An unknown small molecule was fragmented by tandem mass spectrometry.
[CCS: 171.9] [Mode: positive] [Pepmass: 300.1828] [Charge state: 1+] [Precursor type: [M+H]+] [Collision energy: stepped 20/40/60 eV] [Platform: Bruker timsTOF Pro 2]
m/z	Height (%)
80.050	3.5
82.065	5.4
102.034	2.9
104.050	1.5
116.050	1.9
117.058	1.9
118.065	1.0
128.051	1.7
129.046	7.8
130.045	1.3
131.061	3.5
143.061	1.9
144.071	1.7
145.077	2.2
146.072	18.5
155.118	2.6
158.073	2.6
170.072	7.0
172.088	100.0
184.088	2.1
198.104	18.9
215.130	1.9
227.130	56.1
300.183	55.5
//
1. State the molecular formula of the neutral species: C16H21N5O
2. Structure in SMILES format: CNC(=O)CCN1CCN(c2nncc3ccccc23)CC1
